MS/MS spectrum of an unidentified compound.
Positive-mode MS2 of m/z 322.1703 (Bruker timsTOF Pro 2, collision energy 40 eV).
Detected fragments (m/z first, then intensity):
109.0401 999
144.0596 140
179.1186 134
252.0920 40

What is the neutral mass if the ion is [M+H]+? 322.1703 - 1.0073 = 321.1630 Da.
Of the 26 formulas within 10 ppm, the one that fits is C15H23N5OS (+2.2 ppm, RDBE 7).
With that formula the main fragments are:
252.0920 C10H14N5OS+, loss of C5H10
179.1186 C10H15N2O+, loss of C5H9N3S
144.0596 C5H10N3S+, loss of C10H14N2O
109.0401 C5H5N2O+, loss of C10H19N3S
Taken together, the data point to O=C(Nc1nnc(C(C)C)s1)c1cc(C)n(C(CC)CC)n1 (C15H23N5OS).
